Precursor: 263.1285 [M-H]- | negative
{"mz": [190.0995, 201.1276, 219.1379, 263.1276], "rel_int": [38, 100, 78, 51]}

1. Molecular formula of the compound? C15H20O4
2. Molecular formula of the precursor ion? C15H19O4-
3. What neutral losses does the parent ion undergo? CO2 (carbon dioxide) to 219.1379
4. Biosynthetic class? Terpenoids / Sesquiterpenoids
5. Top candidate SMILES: C=C1C(=O)OC2C1C(O)CC1(C)C(O)CC=C(C)C21
6. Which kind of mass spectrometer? Orbitrap ID-X
7. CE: NCE 30
